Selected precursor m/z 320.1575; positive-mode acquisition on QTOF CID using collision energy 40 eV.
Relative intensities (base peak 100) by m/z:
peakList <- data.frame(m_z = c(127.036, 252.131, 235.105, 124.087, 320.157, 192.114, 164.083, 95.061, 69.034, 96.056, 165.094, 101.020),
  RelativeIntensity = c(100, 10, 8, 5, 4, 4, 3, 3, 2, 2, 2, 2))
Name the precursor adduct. [M+H]+
If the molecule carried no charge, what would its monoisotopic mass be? 319.1496
Elemental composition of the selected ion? C17H20F2N3O+
Which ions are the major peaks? 252.131 C13H16F2N3+; 192.114 C10H14N3O+; 127.036 C7H5F2+; 124.087 C6H10N3+
Which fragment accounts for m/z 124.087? C6H10N3+
Which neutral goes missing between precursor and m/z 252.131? C4H4O
Which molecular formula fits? C17H19F2N3O
Hydrogen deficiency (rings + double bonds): 9
Functional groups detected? tertiary amine, benzene ring, piperidine, aryl fluoride
Assigned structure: Fc1cccc(CN2CCCC(c3noc(C4CC4)n3)C2)c1F
